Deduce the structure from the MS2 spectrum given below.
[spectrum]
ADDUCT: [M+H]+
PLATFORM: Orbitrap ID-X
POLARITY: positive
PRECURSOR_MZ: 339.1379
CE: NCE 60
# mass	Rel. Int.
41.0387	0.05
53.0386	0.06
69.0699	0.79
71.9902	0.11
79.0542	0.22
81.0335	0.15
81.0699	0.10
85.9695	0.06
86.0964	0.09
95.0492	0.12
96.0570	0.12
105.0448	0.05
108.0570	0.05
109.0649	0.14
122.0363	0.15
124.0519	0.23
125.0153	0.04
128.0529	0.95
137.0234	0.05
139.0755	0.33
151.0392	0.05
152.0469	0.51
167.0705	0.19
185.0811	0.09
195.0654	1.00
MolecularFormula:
C16H22N2O4S
Which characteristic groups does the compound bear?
amide, methoxy, benzene ring, piperidine
Best-matching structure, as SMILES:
O(C)c1c(OC)cc(C(=O)NC(=S)N2CCCCC2)cc1OC
